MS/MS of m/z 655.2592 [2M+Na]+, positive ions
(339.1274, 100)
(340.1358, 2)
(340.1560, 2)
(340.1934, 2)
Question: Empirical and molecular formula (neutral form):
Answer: C16H20N4OS
Question: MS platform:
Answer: Bruker timsTOF Pro 2
Question: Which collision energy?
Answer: 20 eV
Question: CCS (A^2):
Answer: 266.4
